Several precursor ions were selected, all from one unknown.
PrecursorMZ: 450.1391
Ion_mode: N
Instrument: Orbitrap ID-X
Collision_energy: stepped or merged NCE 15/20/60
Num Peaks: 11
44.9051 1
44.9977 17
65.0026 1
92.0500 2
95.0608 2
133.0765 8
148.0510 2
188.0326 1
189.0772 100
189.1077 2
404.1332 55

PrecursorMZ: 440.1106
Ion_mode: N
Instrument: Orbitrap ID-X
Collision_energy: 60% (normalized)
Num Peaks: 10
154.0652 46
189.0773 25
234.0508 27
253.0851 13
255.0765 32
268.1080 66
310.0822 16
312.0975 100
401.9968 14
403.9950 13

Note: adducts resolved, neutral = 405.1409 from 450.1391 as [M+HCOO]-, 405.1412 from 440.1106 as [M+Cl]-.
Empirical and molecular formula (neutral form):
C19H18F3N5O2
Major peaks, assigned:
from the [M+HCOO]- precursor, 404.1332 C19H17F3N5O2-, 189.0772 C9H9N4O-
Compound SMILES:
Cc1cc(C)n(-c2ccc(=O)n(CCNC(=O)c3cccc(C(F)(F)F)c3)n2)n1
